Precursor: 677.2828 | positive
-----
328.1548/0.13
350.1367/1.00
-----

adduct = [2M+Na]+
formula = C19H21NO4
fragments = 350.1367 C19H21NNaO4+
instrument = Bruker timsTOF Pro 2
collision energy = 40 eV
ccs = 248.5
